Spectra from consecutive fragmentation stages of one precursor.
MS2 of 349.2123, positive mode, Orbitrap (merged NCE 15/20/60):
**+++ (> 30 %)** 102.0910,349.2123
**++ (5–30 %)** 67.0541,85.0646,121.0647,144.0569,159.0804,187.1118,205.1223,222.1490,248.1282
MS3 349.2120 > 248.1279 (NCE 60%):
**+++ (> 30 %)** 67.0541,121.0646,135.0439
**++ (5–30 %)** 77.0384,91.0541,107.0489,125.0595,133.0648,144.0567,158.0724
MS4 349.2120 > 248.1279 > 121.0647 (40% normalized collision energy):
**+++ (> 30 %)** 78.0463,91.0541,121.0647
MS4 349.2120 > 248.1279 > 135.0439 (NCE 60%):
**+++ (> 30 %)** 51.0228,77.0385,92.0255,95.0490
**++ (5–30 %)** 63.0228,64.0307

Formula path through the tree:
C19H29N2O4+ -(C5H11NO)-> C14H18NO3+ -(C6H9NO2)-> C8H9O+
1. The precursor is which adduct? [M+H]+
2. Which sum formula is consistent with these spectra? C19H28N2O4
3. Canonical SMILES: COc1ccc(C2(CNC(=O)NC3CCOCC3)CCOCC2)cc1
